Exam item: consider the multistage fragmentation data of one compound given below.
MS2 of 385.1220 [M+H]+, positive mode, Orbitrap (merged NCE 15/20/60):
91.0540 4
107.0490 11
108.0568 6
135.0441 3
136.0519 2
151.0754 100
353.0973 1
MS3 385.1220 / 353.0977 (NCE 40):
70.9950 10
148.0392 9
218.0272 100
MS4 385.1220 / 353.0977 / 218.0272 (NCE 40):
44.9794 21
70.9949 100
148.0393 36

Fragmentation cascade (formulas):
C20H21N2O4S+, minus CH4O gives C19H17N2O3S+, minus C8H9NO gives C11H8NO2S+
- Anyone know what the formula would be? C20H20N2O4S
- Assigned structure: COc1ccc(CNCc2csc(-c3ccc4c(c3)OCO4)n2)cc1OC
